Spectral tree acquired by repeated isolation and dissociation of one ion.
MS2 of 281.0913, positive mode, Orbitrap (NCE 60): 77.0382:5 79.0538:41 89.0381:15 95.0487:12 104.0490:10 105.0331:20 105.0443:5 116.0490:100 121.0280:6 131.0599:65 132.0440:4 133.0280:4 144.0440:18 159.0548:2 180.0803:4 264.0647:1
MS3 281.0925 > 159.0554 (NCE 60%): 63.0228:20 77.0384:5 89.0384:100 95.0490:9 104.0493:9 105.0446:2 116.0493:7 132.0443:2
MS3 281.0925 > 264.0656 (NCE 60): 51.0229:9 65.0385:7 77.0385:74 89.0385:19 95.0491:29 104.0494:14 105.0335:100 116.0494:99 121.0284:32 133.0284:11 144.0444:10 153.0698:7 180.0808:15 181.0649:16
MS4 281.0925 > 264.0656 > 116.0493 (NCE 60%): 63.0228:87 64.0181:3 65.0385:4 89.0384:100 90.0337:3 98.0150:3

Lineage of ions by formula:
C16H13N2O3+ -(C7H6O2)-> C9H7N2O+
C16H13N2O3+ -(H3N)-> C16H10NO3+ -(C8H4O3)-> C8H6N+
adduct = [M+H]+
formula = C16H12N2O3
smiles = NC(=O)c1nc(-c2ccccc2)oc1Oc1ccccc1
